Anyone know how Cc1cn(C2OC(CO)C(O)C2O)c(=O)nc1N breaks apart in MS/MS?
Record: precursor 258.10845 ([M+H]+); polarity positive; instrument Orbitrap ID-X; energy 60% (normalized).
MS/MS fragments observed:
peak_mz | 56.04936 | 81.04455 | 83.06017 | 108.05545 | 109.03949 | 126.06606
relative abundance | 2 | 2 | 8 | 6 | 13 | 100
annotation | - | C4H5N2+ | C4H7N2+ | C5H6N3+ | C5H5N2O+ | C5H8N3O+
